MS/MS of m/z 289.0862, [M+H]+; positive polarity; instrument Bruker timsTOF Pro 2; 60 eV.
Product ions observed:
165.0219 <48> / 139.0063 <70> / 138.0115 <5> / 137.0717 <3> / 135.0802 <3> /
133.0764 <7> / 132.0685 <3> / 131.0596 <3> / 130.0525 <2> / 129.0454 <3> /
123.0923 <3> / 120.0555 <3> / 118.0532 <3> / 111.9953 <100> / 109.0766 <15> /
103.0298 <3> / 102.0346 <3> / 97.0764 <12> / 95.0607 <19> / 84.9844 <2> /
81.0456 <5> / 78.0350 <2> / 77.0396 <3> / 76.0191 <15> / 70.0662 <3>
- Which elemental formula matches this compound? C14H13ClN4O
- What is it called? 7-chloro-2-[(4,5-dimethyl-1H-imidazol-1-yl)methyl]-4H-pyrido[1,2-a]pyrimidin-4-one
- Predicted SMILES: Cc1ncn(Cc2cc(=O)n3cc(Cl)ccc3n2)c1C
